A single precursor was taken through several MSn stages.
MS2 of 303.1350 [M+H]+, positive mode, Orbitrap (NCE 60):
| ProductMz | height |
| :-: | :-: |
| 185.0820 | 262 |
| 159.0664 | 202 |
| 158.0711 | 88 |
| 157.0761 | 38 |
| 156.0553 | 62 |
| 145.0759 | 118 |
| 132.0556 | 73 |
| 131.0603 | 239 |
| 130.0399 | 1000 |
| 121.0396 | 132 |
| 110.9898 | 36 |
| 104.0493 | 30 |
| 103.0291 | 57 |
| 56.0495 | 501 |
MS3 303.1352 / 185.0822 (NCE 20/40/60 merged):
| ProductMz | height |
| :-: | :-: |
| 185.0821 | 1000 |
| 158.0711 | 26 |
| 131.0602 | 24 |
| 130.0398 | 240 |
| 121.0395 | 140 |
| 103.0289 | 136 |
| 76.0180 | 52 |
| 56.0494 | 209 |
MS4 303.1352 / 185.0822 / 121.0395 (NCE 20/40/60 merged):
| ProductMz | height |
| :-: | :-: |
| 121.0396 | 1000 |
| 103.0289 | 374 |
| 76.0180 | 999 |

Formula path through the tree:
C17H15N6+, minus C7H6N2 gives C10H9N4+
{"formula": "C17H14N6", "smiles": "c1ccc2c(c1)ncn2C1CN(c2ncnc3cnccc23)C1"}
